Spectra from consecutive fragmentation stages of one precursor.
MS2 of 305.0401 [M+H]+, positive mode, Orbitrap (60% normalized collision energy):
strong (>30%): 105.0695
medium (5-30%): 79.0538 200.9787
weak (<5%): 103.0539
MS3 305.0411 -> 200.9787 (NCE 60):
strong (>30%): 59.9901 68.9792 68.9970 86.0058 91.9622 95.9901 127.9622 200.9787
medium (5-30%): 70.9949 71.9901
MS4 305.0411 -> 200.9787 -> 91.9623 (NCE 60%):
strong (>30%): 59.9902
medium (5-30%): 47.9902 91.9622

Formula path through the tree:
C14H13N2O2S2+ -(C8H8)-> C6H5N2O2S2+
Anyone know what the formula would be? C14H12N2O2S2. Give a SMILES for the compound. c1cc(C)ccc1CSc1nc2[nH]c(O)cc(=O)c2s1.
